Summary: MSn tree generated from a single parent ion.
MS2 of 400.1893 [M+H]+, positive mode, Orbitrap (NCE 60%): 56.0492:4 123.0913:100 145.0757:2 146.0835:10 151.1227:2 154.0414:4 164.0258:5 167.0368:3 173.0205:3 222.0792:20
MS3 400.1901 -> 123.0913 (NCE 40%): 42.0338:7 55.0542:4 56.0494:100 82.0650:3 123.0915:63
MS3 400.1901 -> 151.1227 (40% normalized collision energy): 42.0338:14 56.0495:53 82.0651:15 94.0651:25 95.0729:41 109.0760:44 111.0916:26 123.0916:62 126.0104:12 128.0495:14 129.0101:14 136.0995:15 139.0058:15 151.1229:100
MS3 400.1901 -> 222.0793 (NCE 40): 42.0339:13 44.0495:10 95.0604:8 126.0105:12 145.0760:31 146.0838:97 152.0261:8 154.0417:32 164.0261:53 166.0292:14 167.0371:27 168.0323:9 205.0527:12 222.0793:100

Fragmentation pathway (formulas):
C21H27ClN5O+ -(C14H16ClN3O)-> C7H11N2+
C21H27ClN5O+ -(C12H12ClN3O)-> C9H15N2+
C21H27ClN5O+ -(C10H14N2O)-> C11H13ClN3+
FORMULA	C21H26ClN5O
SMILES	Cc1nn(-c2ccc(Cl)cc2)c(NC(=O)C(C)Cc2c(C)nn(C)c2C)c1C
